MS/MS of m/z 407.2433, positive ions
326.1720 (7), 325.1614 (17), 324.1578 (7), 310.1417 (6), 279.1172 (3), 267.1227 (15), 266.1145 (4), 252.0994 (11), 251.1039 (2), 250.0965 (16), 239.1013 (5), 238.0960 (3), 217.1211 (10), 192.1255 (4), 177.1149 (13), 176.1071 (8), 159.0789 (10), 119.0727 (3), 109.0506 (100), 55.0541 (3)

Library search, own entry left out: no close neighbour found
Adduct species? [M]+
Write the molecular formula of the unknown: C22H29N7O
Determine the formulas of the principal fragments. 326.1720 C16H20N7O+; 324.1578 C16H18N7O+; 310.1417 C15H16N7O+; 266.1145 C13H12N7+; 252.0994 C12H10N7+; 177.1149 C11H15NO+; 176.1071 C11H14NO+; 55.0541 C4H7+
Name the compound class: Oxazinanes / Morpholines
Structural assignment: Cc1cc(N2CCOCC2)ccc1Nc1nc(NC2CCCCC2)c2[nH]cnc2n1
Instrument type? Orbitrap ID-X
Which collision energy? NCE 60%
